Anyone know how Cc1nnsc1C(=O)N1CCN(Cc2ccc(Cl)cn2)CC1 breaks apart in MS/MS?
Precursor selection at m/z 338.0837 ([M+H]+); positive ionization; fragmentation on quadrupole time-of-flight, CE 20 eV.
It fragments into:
(84.069,45) "C4H8N2+"
(98.991,25)
(124.100,17)
(140.053,55)
(168.048,72)
(170.064,17)
(210.080,100) "C10H13ClN3+"
(310.078,27)
